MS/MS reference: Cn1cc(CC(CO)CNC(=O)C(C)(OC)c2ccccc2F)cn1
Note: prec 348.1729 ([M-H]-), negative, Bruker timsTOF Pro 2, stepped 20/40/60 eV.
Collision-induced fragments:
s, 30-100%: 144.046, 146.061, 176.072, 298.156 | m, 5-30%: 128.050, 131.037, 145.055, 160.078, 178.088, 328.164 | w, 0-5%: 130.069, 278.130
